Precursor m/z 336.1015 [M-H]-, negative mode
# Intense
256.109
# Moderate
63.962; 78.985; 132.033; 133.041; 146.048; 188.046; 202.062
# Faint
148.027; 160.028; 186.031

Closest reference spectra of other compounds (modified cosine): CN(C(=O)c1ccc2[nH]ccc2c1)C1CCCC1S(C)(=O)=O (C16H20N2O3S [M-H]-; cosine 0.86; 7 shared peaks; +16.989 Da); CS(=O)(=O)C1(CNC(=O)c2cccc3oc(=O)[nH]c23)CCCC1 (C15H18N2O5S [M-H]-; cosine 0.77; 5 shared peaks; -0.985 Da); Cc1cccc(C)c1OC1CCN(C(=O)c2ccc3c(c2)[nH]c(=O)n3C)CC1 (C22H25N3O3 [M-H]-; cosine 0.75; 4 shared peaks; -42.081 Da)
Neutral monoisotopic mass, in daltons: 337.1096
Q: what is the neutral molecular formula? C15H19N3O4S
Give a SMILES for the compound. CS(=O)(=O)C1CCCN(C(=O)c2ccc3[nH]c(=O)[nH]c3c2)CC1
Instrument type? Orbitrap ID-X
Energy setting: NCE 60%
